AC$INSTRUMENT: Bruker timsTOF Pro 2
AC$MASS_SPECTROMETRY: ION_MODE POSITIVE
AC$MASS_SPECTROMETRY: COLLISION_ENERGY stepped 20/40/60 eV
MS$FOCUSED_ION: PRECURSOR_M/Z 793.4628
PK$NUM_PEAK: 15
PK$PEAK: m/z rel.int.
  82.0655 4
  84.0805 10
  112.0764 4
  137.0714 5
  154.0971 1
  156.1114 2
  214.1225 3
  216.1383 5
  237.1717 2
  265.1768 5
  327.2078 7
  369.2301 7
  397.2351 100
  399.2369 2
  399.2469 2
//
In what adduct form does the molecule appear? [2M+H]+
What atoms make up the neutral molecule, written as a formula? C21H28N6O2
2D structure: O=C(NC1CCN(C(=O)CCc2ccccc2)CC1)C1CCc2nnnn2CC1
